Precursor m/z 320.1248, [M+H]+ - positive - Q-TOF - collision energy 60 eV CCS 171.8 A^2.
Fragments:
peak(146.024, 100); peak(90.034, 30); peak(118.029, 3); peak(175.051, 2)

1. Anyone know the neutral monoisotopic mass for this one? 319.1168
2. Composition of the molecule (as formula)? C15H17N3O5
3. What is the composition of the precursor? C15H18N3O5+
4. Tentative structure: COC(=O)CC(C)NC(=O)Cn1c(=O)[nH]c2ccccc2c1=O
